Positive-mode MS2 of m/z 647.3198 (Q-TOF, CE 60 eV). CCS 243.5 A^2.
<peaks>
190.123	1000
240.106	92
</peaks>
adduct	[2M+H]+
neutral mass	323.1555
formula	C17H25NO3S
fragments	240.106 C12H18NO2S+, 190.123 C12H16NO+
smiles	O=S(Cc1cccc(NC(=O)C(C)(C)C)c1)C1CCOCC1
